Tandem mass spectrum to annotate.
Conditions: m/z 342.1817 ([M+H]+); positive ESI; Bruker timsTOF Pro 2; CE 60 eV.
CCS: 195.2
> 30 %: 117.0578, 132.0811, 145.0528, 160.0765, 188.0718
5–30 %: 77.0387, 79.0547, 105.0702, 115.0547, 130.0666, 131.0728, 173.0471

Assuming [M+H]+, what neutral mass results? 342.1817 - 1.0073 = 341.1744 Da.
43 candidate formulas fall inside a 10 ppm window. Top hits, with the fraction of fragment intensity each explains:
C12H23N9OS -0.6 ppm, 96%
C19H23N3O3 +1.4 ppm, 100%
C14H24ClN7O +3.9 ppm, 96%
C13H24N7O2P +4.4 ppm, 96%
Most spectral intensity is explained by C19H23N3O3; it sits at +1.4 ppm with RDBE 10.
Product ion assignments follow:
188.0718 C11H10NO2+, loss of C8H14N2O
173.0471 C10H7NO2+, loss of C9H17N2O
160.0765 C10H10NO+, loss of C9H14N2O2
145.0528 C9H7NO+, loss of C10H17N2O2
132.0811 C9H10N+, loss of C10H14N2O3
131.0728 C9H9N+, loss of C10H15N2O3
117.0578 C8H7N+, loss of C11H17N2O3
Likely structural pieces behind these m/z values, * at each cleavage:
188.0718 *C(=O)c1ccc2c(c1)NC(=O)C2(C)C
160.0765 *c1ccc2c(c1)NC(=O)C2(C)C
What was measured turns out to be CC1(C)C(=O)Nc2cc(C(=O)NC3CCC(=O)NC3C3CC3)ccc21, i.e. C19H23N3O3.
